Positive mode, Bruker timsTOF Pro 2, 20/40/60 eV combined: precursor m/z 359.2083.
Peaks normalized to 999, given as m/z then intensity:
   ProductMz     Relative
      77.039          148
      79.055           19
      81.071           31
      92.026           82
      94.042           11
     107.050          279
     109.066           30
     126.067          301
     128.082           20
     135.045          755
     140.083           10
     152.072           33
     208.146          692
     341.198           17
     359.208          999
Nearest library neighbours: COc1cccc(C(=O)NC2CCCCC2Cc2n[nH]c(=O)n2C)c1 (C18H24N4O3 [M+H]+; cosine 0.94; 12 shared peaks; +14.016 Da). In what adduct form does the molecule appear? [M+H]+. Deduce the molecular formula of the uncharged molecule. C19H26N4O3. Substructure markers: 135.045 = methylenedioxybenzyl or methoxybenzoyl; 77.039 = phenyl. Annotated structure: c1ccc(OC)cc1C(=O)NC1CCCCC1Cc1nn(C)c(=O)n1C.
